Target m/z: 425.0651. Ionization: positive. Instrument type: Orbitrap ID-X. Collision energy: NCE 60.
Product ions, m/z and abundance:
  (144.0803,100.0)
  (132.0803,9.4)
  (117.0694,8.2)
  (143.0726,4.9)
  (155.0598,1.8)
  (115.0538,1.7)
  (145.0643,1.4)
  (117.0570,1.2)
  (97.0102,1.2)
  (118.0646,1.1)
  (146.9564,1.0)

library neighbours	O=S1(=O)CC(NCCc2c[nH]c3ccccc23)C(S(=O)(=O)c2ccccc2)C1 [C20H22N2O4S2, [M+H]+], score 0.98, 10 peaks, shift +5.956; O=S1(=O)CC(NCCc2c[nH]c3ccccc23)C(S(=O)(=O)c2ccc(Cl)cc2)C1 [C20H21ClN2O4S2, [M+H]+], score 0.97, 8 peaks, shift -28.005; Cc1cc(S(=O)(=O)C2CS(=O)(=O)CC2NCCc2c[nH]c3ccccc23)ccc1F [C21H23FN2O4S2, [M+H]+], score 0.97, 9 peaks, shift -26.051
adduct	[M+H]+
neutral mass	424.0585
formula	C18H20N2O4S3
smiles	O=S1(=O)CC(NCCc2c[nH]c3ccccc23)C(S(=O)(=O)c2cccs2)C1
